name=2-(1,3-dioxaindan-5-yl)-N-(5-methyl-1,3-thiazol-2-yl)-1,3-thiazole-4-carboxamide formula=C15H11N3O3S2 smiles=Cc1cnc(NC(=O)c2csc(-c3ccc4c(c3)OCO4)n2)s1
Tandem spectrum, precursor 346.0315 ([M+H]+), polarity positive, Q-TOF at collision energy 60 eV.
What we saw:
104.050 (10);
121.029 (6);
146.006 (17);
146.024 (30);
147.032 (71);
148.023 (6);
153.001 (94);
154.997 (5);
160.040 (100);
174.001 (11);
204.012 (23);
232.006 (5)
Collision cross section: 178.7
